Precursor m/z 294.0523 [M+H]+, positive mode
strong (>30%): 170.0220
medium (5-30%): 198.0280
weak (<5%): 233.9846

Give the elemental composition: C10H10F3N3O2S. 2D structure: c1(C#N)ccc(S(=O)(=O)NCCN)cc1C(F)(F)F. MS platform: Bruker timsTOF Pro 2. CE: 40 eV. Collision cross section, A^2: 173.1.
